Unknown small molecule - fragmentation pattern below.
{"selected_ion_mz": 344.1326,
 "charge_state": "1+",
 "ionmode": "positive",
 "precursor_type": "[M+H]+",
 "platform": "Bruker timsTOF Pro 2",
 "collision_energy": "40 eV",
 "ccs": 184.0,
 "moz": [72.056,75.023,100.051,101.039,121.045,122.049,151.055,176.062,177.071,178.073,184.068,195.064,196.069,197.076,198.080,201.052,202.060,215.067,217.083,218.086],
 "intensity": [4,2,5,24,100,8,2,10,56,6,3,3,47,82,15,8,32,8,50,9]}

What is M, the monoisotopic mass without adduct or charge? 343.1245. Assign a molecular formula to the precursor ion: C17H16F2N5O+. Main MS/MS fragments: 217.083 C14H11F2+, 197.076 C14H10F+, 121.045 C8H6F+. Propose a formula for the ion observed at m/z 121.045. C8H6F+. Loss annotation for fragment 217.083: C3H5N5O. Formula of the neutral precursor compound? C17H15F2N5O. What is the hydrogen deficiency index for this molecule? 12. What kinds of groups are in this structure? amide, benzene ring, aryl fluoride. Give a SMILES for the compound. c1nnnn1CC(=O)NC(Cc1cccc(F)c1)c1cccc(F)c1. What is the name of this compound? N-[1,2-bis(3-fluorophenyl)ethyl]-2-(1H-1,2,3,4-tetrazol-1-yl)acetamide.
